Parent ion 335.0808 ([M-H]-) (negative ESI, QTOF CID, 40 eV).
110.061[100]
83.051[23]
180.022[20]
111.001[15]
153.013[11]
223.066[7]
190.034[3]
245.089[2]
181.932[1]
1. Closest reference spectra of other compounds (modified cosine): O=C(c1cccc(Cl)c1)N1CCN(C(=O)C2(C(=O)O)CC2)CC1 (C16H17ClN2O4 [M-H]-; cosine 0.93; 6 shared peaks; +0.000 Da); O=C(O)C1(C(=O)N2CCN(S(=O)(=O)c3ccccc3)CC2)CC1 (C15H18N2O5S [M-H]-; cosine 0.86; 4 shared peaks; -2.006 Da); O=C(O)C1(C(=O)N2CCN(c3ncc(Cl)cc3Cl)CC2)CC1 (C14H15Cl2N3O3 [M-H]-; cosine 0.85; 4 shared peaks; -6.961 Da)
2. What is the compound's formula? C16H17ClN2O4
3. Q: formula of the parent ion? C16H16ClN2O4-
4. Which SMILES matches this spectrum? O=C(c1ccc(Cl)cc1)N1CCN(C(=O)C2(C(=O)O)CC2)CC1
